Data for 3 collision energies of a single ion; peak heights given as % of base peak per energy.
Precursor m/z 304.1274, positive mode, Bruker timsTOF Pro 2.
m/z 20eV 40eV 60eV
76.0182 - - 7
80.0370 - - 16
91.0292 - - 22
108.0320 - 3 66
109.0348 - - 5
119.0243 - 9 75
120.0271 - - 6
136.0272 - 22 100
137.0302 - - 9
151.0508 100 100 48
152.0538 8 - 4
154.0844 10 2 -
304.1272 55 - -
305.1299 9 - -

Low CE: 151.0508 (C7H7N2O2+) most intense. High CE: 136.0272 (C6H4N2O2+) most intense.
1. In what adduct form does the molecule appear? [M+H]+
2. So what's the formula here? C13H16F3N3O2
3. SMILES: COc1ccc(NC(=O)N2CCCC(C(F)(F)F)C2)cn1
